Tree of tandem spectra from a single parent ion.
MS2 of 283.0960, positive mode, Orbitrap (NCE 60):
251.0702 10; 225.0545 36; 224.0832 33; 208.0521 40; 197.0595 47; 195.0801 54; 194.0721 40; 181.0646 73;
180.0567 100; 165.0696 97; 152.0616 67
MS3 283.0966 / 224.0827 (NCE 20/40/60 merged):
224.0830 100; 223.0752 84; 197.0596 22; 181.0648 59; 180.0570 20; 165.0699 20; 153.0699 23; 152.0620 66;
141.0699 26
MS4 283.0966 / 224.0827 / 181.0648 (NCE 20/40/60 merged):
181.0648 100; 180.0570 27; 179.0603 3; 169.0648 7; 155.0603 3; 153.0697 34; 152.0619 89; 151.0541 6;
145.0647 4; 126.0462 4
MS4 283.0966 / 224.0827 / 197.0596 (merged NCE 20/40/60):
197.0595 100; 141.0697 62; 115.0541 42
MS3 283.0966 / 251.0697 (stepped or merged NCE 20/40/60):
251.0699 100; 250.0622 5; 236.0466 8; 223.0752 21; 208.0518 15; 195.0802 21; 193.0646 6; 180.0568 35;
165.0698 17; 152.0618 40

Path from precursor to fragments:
C17H15O4+, minus C2H3O2 gives C15H12O2+, minus C2H3O gives C13H9O+
C17H15O4+, minus C2H3O2 gives C15H12O2+, minus C2H3 gives C13H9O2+
C17H15O4+, minus CH4O gives C16H11O3+
1. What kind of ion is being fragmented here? [M+H-H2O]+
2. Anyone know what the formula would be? C17H16O5
3. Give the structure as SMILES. COc1cccc(C(O)C2OC(=O)c3ccccc32)c1OC
